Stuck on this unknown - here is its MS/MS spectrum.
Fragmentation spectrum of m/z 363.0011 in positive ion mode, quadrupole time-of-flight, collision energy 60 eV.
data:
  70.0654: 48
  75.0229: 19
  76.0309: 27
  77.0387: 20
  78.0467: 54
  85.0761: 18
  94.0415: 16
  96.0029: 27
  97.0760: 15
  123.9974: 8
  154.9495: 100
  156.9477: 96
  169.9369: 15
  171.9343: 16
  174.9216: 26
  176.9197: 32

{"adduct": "[M+H]+", "formula": "C12H15BrN2O4S", "smiles": "COc1ccc(Br)cc1S(=O)(=O)NC1CCCNC1=O", "name": "5-bromo-2-methoxy-N-(2-oxopiperidin-3-yl)benzene-1-sulfonamide"}
